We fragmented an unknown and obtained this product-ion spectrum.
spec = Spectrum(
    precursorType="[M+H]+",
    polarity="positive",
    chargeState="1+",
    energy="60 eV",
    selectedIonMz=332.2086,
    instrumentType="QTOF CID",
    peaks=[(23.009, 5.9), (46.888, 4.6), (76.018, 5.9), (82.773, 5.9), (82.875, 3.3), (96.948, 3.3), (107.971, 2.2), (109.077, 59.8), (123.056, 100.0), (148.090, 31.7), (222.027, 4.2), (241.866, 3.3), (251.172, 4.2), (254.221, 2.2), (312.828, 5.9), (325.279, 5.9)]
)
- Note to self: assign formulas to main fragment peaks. 123.056 C6H7N2O+; 109.077 C6H9N2+; 76.018 C5H2N+
- Precursor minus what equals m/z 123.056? C11H19N3O
- Empirical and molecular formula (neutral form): C17H25N5O2
- Which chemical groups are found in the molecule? amide; pyrazole
- What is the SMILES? Cc1nn(C)c(C)c1C1OCCC1CNC(=O)c1n[nH]c(C)c1C
- Identity: 4,5-dimethyl-N-{[(2S,3R)-2-(1,3,5-trimethyl-1H-pyrazol-4-yl)oxolan-3-yl]methyl}-1H-pyrazole-3-carboxamide
